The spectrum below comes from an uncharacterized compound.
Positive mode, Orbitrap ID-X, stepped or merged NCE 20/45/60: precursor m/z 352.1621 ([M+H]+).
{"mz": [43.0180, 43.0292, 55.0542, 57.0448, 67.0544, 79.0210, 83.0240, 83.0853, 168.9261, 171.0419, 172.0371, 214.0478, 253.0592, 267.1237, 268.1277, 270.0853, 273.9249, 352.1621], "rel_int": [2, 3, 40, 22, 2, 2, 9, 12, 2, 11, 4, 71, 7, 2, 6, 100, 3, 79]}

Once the [M+H]+ adduct is accounted for, M = 352.1621 - 1.0073 = 351.1548 Da.
Of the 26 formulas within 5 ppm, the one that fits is C18H20F3N3O (-2.9 ppm, RDBE 9).
Main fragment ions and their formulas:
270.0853 C12H11F3N3O+, loss of C6H10
253.0592 C12H8F3N2O+, loss of C6H13N
83.0853 C6H11+, loss of C12H10F3N3O
55.0542 C4H7+, loss of C14H14F3N3O
Portions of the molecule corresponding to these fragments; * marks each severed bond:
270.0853 *Nc1nc(OC)cc(-c2ccc(C(F)(F)F)cc2)n1
253.0592 *c1nc(OC)cc(-c2ccc(C(F)(F)F)cc2)n1
83.0853 *C1CCCCC1
Everything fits COc1cc(-c2ccc(C(F)(F)F)cc2)nc(NC2CCCCC2)n1, a C18H20F3N3O molecule.
